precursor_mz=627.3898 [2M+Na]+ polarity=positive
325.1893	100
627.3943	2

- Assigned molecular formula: C18H26N2O2
- Instrument: Bruker timsTOF Pro 2
- Energy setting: 20 eV
- CCS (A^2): 251.2
